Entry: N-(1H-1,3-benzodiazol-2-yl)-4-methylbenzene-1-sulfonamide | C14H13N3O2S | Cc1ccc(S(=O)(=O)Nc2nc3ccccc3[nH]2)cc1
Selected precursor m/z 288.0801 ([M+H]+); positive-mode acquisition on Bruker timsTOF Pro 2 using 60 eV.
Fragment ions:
133.064|100;
106.053|39;
105.045|26;
91.055|25;
79.042|11;
65.039|5;
132.056|3;
78.034|2
Ion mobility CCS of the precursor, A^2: 160.2
